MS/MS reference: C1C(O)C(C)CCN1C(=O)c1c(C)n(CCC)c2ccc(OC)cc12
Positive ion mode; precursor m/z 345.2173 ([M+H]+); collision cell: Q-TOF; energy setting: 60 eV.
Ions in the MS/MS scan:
79.0543: 32; 81.0707: 31; 98.0967: 72; 117.0577: 117; 130.0659: 30
131.0732: 25; 145.0524: 380; 159.1036: 21; 160.0761: 177; 172.0398: 60
172.0763: 21; 173.0477: 859; 187.0637: 38; 188.0714: 999; 215.0943: 56
230.1178: 215
CCS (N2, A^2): 184.1
